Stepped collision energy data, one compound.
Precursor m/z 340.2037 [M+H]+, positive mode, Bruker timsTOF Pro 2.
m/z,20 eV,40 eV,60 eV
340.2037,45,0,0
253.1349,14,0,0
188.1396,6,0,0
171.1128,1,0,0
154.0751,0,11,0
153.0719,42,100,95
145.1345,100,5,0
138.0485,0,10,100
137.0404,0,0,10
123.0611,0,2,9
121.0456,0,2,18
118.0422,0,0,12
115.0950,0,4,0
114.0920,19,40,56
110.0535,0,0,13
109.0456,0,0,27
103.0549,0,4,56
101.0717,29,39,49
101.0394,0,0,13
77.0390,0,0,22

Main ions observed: 253.1349 C13H18FN2O2+; 153.0719 C9H10FO+; 145.1345 C7H17N2O+; 137.0404 C8H6FO+; 121.0456 C8H6F+; 114.0920 C6H12NO+; 109.0456 C7H6F+; 101.0717 C4H9N2O+
Anyone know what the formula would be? C17H26FN3O3
Tentative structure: COc1ccc(C(C)NC(=O)N(C)CCN2CCOCC2)cc1F
